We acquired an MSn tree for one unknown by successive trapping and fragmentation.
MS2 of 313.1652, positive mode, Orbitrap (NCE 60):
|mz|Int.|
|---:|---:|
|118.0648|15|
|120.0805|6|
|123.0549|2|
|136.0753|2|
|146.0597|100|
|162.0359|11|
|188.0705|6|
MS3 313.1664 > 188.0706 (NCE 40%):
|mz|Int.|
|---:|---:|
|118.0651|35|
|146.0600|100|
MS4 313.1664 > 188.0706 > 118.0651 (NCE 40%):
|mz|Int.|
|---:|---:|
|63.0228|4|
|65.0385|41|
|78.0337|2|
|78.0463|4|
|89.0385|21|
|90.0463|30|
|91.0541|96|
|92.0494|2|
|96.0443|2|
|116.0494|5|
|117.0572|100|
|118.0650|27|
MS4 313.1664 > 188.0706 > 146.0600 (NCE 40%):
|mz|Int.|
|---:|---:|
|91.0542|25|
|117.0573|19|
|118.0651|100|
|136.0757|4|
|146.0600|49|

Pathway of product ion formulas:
C17H21N4O2+ -(C6H11N3)-> C11H10NO2+ -(C3H2O2)-> C8H8N+
C17H21N4O2+ -(C6H11N3)-> C11H10NO2+ -(C2H2O)-> C9H8NO+
The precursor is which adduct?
[M+H]+
Q: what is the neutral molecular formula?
C17H20N4O2
SMILES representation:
CCc1nn(C)cc1NC(=O)c1ccc2c(c1)CCN2C(C)=O
